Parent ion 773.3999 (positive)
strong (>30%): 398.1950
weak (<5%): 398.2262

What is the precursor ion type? [2M+Na]+
Write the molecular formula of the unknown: C22H25N5O
Which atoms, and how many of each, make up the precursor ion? C44H50N10NaO2+
What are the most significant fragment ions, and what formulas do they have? 398.1950 C22H25N5NaO+
Instrument: Bruker timsTOF Pro 2
Collision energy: 60 eV
Collision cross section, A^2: 282.0
